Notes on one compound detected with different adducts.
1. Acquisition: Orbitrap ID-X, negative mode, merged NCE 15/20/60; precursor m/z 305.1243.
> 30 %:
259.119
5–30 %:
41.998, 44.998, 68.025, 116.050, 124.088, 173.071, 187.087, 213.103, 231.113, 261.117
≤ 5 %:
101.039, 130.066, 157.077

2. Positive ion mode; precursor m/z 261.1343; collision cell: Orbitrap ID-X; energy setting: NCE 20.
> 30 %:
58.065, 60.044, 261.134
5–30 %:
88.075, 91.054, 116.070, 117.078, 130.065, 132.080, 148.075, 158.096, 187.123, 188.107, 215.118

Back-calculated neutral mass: 260.1261 from 305.1243 as [M+HCOO]-, 260.1270 from 261.1343 as [M+H]+.
FORMULA	C13H16N4O2
FRAGMENTS	from the [M+HCOO]- precursor, 259.119 C13H15N4O2-; 68.025 C2H2N3-; 41.998 CNO-
SMILES	c1cccc(-c2cn(CC(=O)NCC(C)O)nn2)c1
